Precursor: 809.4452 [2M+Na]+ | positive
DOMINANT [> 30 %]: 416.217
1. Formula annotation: C21H27N7O
2. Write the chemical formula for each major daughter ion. 416.217 C21H27N7NaO+
3. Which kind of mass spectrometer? Bruker timsTOF Pro 2
4. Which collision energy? 40 eV
5. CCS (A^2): 280.0
